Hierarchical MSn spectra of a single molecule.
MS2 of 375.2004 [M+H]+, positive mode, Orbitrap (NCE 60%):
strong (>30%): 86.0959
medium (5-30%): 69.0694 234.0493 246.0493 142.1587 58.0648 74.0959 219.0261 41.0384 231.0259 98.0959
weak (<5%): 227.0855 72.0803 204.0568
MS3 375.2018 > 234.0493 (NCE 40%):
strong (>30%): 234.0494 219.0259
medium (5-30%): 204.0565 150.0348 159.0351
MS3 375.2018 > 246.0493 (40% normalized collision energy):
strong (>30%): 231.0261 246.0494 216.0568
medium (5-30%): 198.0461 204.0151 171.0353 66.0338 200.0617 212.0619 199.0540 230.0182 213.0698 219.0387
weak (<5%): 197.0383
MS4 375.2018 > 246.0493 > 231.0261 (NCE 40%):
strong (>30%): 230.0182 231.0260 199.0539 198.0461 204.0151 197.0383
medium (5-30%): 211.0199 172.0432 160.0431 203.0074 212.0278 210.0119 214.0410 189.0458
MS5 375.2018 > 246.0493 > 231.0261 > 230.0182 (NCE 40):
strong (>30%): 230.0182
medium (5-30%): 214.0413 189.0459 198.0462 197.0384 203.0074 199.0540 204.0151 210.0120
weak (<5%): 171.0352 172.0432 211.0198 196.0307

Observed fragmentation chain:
C20H28FN4S+ -(C9H19N)-> C11H9FN3S+
C20H28FN4S+ -(C8H19N)-> C12H9FN3S+ -(CH3)-> C11H6FN3S+ -(H)-> C11H5FN3S+
Question: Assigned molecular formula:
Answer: C20H27FN4S
Question: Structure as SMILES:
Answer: CCN(CC)CCCC(C)Nc1c(C#N)c(SC)nc2ccc(F)cc12
